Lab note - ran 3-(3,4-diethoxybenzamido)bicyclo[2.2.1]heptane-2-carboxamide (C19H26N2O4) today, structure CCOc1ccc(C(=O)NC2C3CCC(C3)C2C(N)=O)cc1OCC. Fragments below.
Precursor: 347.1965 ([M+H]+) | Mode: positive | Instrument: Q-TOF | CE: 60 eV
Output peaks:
81.034 = 17 [C5H5O+], 107.013 = 3, 109.029 = 43, 137.024 = 100, 165.055 = 29 [C9H9O3+], 193.087 = 3 [C11H13O3+]
Collision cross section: 189.2
